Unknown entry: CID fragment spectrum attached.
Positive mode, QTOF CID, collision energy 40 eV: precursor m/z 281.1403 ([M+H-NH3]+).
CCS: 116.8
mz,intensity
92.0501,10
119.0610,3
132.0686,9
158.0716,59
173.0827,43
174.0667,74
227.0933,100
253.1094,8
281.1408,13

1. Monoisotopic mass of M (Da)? 297.1590
2. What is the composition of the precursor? C16H17N4O+
3. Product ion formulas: 227.0933 C12H11N4O+; 173.0827 C9H9N4+; 132.0686 C8H8N2+
4. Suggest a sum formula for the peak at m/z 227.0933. C12H11N4O+
5. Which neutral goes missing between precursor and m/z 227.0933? C4H6
6. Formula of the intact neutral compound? C16H19N5O
7. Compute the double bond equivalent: 10
8. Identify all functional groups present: primary amine; pyridine; imidazole
9. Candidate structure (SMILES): Cc1ccc2ncc(-c3noc(C4CCCC(N)C4)n3)n2c1
